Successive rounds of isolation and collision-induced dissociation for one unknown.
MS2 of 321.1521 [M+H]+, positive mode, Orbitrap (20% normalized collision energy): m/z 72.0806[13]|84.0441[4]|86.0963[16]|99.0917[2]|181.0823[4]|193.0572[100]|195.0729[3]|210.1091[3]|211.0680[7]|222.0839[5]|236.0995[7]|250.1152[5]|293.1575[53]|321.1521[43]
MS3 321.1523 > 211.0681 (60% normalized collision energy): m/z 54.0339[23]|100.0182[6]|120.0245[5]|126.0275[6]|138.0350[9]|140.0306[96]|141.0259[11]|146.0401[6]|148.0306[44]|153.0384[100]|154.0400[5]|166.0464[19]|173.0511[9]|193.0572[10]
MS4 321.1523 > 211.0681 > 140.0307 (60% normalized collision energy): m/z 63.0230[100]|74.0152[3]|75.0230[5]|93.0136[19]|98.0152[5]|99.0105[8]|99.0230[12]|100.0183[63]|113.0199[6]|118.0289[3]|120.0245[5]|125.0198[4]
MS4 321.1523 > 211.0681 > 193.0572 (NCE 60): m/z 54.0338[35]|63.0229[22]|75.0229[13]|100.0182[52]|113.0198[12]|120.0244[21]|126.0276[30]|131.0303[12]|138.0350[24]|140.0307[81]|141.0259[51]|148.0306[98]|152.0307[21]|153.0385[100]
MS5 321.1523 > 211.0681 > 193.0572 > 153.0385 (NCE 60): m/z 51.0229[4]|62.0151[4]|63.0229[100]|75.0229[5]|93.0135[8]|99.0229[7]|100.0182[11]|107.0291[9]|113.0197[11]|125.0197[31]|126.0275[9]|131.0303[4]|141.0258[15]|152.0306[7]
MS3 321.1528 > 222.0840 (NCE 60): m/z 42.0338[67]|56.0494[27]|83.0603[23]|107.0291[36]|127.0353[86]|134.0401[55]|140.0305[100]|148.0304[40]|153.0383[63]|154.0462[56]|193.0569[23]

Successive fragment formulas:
C16H19F2N4O+ -(C5H9NO)-> C11H10F2N3+
1. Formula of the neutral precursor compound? C16H18F2N4O
2. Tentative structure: C1C(=O)N(C)C(C)CN1Cc1ccn(-c2c(F)cccc2F)n1
